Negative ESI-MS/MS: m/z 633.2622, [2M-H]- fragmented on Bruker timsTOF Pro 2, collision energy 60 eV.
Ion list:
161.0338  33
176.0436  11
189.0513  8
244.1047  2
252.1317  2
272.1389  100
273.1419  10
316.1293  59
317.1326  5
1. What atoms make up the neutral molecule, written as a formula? C14H18F3N3O2
2. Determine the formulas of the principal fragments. 176.0436 C6H5F3N3-
3. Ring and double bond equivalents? 6
4. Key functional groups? carboxylic acid, piperidine, pyrimidine, trifluoromethyl
5. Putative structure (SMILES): Cc1nc(N2CCCC(CCC(=O)O)C2)cc(C(F)(F)F)n1
